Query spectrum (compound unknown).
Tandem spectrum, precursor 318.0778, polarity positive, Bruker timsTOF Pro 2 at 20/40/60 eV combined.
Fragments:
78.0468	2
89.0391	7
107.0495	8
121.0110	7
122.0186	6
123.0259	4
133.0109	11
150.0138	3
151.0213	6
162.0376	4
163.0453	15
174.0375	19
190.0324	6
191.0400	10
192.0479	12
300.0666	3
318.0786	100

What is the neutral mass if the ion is [M+H]+? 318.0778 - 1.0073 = 317.0705 Da.
Elemental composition C14H14F3NO2S (+2.5 ppm, RDBE 7), picked from 62 formulas within 10 ppm.
The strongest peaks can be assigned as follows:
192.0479 C10H10NOS+, loss of C4H5F3O
191.0400 C10H9NOS+, loss of C4H6F3O
190.0324 C10H8NOS+, loss of C4H7F3O
174.0375 C10H8NS+, loss of C4H7F3O2
163.0453 C9H9NS+, loss of C5H6F3O2
162.0376 C9H8NS+, loss of C5H7F3O2
107.0495 C7H7O+, loss of C7H8F3NOS
89.0391 C7H5+, loss of C7H10F3NO2S
Proposed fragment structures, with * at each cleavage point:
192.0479 *Oc1ccc(-c2csc(C)n2)cc1
191.0400 *Oc1ccc(-c2csc(C)n2)cc1
190.0324 *Oc1ccc(-c2csc(C)n2)cc1
174.0375 *c1ccc(-c2csc(C)n2)cc1
Final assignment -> 4,4,4-trifluoro-1-[4-(2-methyl-1,3-thiazol-4-yl)phenoxy]butan-2-ol, C14H14F3NO2S, Cc1nc(-c2ccc(OCC(O)CC(F)(F)F)cc2)cs1
